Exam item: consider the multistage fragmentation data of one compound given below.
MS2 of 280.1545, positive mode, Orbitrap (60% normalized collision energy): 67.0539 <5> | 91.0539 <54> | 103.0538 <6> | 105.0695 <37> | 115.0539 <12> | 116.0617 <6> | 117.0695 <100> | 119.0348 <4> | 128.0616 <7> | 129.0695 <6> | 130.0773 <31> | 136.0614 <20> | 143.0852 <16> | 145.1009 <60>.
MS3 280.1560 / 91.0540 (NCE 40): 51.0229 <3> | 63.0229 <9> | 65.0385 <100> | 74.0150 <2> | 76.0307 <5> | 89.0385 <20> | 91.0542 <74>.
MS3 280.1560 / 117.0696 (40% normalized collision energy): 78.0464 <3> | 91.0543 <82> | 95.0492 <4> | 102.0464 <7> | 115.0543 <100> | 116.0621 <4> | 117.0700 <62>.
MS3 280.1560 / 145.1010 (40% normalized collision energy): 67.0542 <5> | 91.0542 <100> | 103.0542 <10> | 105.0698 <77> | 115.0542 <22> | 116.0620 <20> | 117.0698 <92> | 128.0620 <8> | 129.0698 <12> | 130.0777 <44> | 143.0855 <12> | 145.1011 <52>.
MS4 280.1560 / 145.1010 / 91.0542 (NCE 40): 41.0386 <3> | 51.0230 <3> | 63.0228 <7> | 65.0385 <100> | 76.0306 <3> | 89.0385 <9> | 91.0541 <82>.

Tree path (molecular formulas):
C16H18N5+, minus C9H11N5 gives C7H7+
C16H18N5+, minus C7H9N5 gives C9H9+
C16H18N5+, minus C5H5N5 gives C11H13+, minus C4H6 gives C7H7+
{"adduct": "[M+H]+", "formula": "C16H17N5", "smiles": "c1ccc2c(c1)CCCC2CNc1ncnc2[nH]ncc12"}
